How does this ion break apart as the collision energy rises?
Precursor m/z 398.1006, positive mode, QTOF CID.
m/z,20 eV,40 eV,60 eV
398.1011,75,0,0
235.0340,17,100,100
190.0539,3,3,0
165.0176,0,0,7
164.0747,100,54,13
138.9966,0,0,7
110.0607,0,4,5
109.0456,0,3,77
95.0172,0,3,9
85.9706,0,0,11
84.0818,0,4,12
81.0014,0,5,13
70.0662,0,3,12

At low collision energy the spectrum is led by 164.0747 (C6H14NO2S+); at high energy, 235.0340 (C11H8FN2OS+) takes over.
- Adduct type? [M+H]+
- Major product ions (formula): 235.0340 C11H8FN2OS+; 164.0747 C6H14NO2S+; 109.0456 C7H6F+; 84.0818 C5H10N+; 81.0014 CH5O2S+; 70.0662 C4H8N+
- Candidate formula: C17H20FN3O3S2
- Structure, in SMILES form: CS(=O)(=O)CC1CCCN1C(=O)Nc1ncc(Cc2ccc(F)cc2)s1
